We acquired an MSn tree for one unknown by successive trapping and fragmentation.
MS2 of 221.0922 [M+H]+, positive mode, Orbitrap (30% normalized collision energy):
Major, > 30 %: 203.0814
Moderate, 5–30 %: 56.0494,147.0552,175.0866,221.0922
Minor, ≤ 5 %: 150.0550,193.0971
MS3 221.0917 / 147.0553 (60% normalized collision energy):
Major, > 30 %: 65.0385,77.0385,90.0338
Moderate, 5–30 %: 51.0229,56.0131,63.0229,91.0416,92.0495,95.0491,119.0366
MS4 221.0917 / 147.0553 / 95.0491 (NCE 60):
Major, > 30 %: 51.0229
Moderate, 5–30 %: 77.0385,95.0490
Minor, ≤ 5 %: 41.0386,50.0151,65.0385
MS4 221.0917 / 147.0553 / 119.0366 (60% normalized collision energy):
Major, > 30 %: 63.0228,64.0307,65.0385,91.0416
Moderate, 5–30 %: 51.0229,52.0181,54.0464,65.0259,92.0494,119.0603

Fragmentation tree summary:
C11H13N2O3+, minus C3H6O2 gives C8H7N2O+, minus C2N2 gives C6H7O+
C11H13N2O3+, minus C3H6O2 gives C8H7N2O+, minus CH2N gives C7H5NO+
Anyone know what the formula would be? C11H12N2O3
Annotated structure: O=C(O)c1cccc(N2CCCNC2=O)c1
